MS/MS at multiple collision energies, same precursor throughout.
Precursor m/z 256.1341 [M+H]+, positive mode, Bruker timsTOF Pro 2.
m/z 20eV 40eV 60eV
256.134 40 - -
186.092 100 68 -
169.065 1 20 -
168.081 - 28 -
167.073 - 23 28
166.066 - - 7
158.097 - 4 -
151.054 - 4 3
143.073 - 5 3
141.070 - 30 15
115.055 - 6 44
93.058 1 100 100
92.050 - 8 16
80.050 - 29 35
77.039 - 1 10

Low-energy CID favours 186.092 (C12H12NO+), whereas high-energy CID favours 93.058 (C6H7N+).
{"fragments": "186.092 C12H12NO+; 169.065 C12H9O+; 168.081 C12H10N+; 167.073 C12H9N+; 141.070 C11H9+; 93.058 C6H7N+; 92.050 C6H6N+; 80.050 C5H6N+", "formula": "C16H17NO2", "name": "N-(3-phenoxyphenyl)butanamide", "smiles": "CCCC(=O)Nc1cccc(Oc2ccccc2)c1"}
